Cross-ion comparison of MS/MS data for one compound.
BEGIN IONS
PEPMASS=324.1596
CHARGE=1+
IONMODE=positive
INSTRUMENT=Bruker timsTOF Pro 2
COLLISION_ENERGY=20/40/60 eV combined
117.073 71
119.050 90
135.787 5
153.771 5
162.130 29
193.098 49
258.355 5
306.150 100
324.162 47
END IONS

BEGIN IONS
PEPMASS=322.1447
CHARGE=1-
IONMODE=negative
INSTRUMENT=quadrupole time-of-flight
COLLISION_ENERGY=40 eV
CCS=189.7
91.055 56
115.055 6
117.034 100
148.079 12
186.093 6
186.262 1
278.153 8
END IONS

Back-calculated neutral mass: 323.1523 from 324.1596 as [M+H]+, 323.1520 from 322.1447 as [M-H]-.
Formula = C20H21NO3
Fragments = from the [M-H]- precursor, 278.153 C19H20NO-; 186.093 C12H12NO-; 148.079 C9H10NO-; 117.034 C8H5O-; 91.055 C7H7-
Smiles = O=C(O)c1cccc(CC(=O)N2CCC(Cc3ccccc3)C2)c1
